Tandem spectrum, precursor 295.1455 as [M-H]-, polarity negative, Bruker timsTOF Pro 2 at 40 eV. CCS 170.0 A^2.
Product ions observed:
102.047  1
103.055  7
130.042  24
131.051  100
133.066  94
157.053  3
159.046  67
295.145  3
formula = C18H20N2O2
groups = amide; phenol; benzene ring; pyridine
smiles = c1(O)cccc2c1C(C(=O)NCCCc1cccnc1)CC2
